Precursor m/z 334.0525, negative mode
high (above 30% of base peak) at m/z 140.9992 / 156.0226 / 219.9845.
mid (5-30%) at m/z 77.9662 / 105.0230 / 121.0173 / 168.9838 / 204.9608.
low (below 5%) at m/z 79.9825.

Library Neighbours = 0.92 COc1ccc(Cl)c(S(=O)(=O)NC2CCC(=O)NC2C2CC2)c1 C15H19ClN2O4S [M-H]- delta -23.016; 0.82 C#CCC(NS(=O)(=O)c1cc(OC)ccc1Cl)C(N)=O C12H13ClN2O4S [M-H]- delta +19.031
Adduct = [M-H]-
Formula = C13H18ClNO5S
Smiles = CC(C)C(CNS(=O)(=O)c1cc(OC)ccc1Cl)C(=O)O
Instrument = Bruker timsTOF Pro 2
Collision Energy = 40 eV
Ccs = 169.4
